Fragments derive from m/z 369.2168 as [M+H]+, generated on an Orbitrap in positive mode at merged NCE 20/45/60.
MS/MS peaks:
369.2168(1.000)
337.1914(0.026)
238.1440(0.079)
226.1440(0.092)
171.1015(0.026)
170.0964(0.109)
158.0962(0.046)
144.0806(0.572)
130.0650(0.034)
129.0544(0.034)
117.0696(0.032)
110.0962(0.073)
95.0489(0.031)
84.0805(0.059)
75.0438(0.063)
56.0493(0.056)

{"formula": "C22H28N2O3", "np_class": "Alkaloids; Tryptophan alkaloids; Corynanthe type", "smiles": "[nH]1c2c(c3ccccc13)CCN1CC(CC)C(C(=COC)C(=O)OC)CC21", "name": "Hirsutine", "main_genus": "Uncaria"}
